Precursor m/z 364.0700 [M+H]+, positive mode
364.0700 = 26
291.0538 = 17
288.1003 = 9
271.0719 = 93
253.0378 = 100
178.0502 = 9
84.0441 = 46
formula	C16H14ClN3O5
rdbe	11
smiles	O=C(CCl)NCc1cccc2c1C(=O)N(C1CCC(=O)NC1=O)C2=O
name	TNF-alpha-IN-1
instrument	Orbitrap ID-X
collision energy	NCE 20%
